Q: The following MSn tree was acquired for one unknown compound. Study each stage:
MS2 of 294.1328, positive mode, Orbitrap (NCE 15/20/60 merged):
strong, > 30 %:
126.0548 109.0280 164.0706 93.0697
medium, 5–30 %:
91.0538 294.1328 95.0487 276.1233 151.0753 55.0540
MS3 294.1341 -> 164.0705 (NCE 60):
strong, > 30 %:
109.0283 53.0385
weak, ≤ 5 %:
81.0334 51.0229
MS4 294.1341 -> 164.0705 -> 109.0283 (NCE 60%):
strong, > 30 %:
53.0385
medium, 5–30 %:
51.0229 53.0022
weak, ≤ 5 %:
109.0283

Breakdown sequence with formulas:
C15H20NO5+ -(C6H10O3)-> C9H10NO2+ -(C3H5N)-> C6H5O2+
{"adduct": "[M+H]+", "formula": "C15H19NO5", "smiles": "Cc1coc(C(=O)NC2CCOC3(C2)CC(C(=O)O)C3)c1"}
